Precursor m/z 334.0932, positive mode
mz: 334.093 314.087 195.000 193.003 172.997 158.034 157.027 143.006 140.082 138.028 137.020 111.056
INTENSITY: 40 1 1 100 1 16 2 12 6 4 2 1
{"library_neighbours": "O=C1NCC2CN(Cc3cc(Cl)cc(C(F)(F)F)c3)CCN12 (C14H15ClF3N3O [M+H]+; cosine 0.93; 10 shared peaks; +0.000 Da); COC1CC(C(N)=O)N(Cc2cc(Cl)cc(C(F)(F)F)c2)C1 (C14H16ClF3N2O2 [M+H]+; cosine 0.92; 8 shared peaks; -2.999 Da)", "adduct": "[M+H]+", "formula": "C14H15ClF3N3O", "fragments": "193.003 C8H5ClF3+; 143.006 C7H5ClF+; 140.082 C6H10N3O+", "rdbe": "7", "smiles": "O=C1NCC2CN(Cc3ccc(Cl)c(C(F)(F)F)c3)CCN12", "instrument": "Bruker timsTOF Pro 2", "collision_energy": "20/40/60 eV combined", "ccs": "176.4"}
